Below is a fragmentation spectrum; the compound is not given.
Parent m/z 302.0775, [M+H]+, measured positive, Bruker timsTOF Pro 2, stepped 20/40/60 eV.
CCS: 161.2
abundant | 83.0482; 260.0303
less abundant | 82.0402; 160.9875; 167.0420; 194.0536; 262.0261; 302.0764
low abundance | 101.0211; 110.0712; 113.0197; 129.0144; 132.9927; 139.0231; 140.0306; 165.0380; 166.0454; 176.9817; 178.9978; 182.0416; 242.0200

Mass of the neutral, [M+H]+ basis: 302.0775 - 1.0073 = 301.0702 Da
45 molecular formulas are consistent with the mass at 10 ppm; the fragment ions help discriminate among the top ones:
C12H13F2N3O2S +1.9 ppm, 98%
C9H12ClN7O3 +4.0 ppm, 98%
C7H14ClF2N7S +4.7 ppm, 96%
C8H20N3O3PS2 +6.2 ppm, 97%
C7H16FN5O3S2 +7.9 ppm, 97%
Fragment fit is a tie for C12H13F2N3O2S and C9H12ClN7O3. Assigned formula C12H13F2N3O2S (+1.9 ppm, RDBE 7).
Fragment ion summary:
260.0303 C9H8F2N3O2S+, loss of propene (C3H6)
160.9875 C6H3F2OS+, loss of C6H11N3O
82.0402 C3H4N3+, loss of C9H10F2O2S
Parts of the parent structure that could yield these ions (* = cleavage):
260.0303 *n1nccc1NS(=O)(=O)c1ccc(F)cc1F
82.0402 *Nc1ccnn1*
Answer: C12H13F2N3O2S, c1cc(S(=O)(=O)Nc2ccnn2C(C)C)c(F)cc1F
